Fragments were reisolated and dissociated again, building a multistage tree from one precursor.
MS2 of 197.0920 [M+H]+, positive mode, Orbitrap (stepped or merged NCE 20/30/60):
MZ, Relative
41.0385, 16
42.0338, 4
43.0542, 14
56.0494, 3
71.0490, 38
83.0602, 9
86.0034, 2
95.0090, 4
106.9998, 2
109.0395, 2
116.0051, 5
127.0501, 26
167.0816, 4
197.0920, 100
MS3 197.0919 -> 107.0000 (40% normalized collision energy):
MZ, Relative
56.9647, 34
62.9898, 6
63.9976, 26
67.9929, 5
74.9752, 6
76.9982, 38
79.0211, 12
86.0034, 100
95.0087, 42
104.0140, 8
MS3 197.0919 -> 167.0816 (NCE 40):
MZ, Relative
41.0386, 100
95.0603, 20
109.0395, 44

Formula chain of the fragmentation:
C9H13N2O3+ -(C4H12NO)-> C5HNO2+
C9H13N2O3+ -(CH2O)-> C8H11N2O2+
- Which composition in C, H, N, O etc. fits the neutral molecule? C9H12N2O3
- SMILES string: Cc1nn(C2CCOC2)cc1C(=O)O
